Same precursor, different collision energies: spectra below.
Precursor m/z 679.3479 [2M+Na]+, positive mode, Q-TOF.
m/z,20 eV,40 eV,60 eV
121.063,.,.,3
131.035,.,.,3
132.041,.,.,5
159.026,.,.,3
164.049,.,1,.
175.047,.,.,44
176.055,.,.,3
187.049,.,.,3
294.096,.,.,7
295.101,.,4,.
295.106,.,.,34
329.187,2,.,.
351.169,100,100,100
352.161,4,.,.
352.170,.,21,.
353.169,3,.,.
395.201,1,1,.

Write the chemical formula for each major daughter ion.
351.169 C19H24N2NaO3+, 295.106 C15H16N2NaO3+, 175.047 C7H8N2NaO2+
Suggest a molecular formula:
C19H24N2O3
Structure, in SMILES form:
CCC(C)Oc1cc(C)ccc1CNC(=O)c1c[nH]c(C)cc1=O
